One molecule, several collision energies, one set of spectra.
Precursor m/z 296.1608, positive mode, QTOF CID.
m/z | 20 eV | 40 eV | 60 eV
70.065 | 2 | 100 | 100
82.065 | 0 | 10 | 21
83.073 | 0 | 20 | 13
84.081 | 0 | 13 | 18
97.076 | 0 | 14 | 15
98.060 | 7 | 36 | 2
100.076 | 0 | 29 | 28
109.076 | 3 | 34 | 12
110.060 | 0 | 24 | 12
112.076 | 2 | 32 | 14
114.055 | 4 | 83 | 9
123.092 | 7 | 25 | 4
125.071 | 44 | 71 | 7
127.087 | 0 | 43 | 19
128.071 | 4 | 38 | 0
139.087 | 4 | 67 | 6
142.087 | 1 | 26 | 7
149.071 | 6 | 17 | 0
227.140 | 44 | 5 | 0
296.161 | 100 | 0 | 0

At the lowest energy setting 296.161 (C14H22N3O4+) is the base peak; at the highest, 70.065 (C4H8N+) is.
{"adduct": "[M+H]+", "fragments": "149.071 C8H9N2O+, 142.087 C7H12NO2+, 139.087 C7H11N2O+, 128.071 C6H10NO2+, 127.087 C6H11N2O+, 125.071 C6H9N2O+, 123.092 C7H11N2+, 114.055 C5H8NO2+", "formula": "C14H21N3O4", "smiles": "n1(C)nc(C)c(OCC(=O)N2CCCC2CC(=O)O)c1C"}
